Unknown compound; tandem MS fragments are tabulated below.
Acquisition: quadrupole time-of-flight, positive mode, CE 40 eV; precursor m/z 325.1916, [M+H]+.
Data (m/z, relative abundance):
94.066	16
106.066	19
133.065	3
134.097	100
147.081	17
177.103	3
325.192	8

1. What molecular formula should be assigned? C20H24N2O2
2. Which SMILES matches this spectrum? COc1ccc2c(c1)C(C(=O)NC(C)(C)c1ccc(C)nc1)CC2
